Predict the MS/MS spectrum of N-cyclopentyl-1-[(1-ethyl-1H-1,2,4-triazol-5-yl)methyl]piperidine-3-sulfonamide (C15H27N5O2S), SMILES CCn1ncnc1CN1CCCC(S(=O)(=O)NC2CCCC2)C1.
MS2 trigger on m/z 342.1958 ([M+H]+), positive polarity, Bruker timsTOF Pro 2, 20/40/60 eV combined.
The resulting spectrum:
abundant: 96.0811 98.0968 245.1323 342.1966 | less abundant: 70.0655 162.0587 177.0695 193.1454 257.1072 | low abundance: 68.0498 82.0651 84.0807 94.0649 247.1304
